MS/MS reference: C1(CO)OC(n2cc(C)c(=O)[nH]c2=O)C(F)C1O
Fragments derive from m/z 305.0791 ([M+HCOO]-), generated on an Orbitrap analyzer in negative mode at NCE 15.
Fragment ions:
strong (>30%): 44.998 259.072
medium (5-30%): 239.066 305.078
weak (<5%): 125.035 167.045 191.045 196.061
